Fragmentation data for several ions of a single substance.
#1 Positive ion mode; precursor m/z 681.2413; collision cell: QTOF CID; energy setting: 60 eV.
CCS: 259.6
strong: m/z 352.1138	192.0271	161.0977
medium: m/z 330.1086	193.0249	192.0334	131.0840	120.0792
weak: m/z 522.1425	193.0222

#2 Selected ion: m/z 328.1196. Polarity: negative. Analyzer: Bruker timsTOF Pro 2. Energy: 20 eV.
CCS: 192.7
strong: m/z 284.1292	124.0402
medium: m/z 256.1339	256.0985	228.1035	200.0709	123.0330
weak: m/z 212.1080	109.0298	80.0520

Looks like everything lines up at 329.1260 from 681.2413 as [2M+Na]+, 329.1269 from 328.1196 as [M-H]- neutral.
Q: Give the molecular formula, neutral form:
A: C18H19NO5
Q: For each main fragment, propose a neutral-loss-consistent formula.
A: from the [2M+Na]+ precursor, 352.1138 C18H19NNaO5+, 192.0271 C7H7NNaO4+, 161.0977 C11H13O+
Q: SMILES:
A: Cc1cc(C(=O)NC2CCOc3c2ccc(C)c3C)oc1C(=O)O
